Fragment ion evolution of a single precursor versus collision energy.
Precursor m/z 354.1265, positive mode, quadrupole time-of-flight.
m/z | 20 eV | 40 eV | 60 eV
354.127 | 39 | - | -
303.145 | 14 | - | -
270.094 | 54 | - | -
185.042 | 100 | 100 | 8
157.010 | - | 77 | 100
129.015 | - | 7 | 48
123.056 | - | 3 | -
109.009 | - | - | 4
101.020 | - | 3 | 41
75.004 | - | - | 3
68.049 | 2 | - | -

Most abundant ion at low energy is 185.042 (C9H7F2O2+); at high energy it is 157.010 (C7H3F2O2+).
Which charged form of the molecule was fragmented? [M+H]+. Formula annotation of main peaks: 270.094 C13H14F2NO3+, 185.042 C9H7F2O2+, 157.010 C7H3F2O2+, 129.015 C6H3F2O+, 101.020 C5H3F2+. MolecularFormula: C16H17F2N3O4. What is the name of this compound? (3R,5R)-1-(3-ethoxy-2,6-difluorobenzoyl)-5-(3-methyl-1,2,4-oxadiazol-5-yl)pyrrolidin-3-ol. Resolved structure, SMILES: CCOc1ccc(F)c(C(=O)N2CC(O)CC2c2nc(C)no2)c1F.
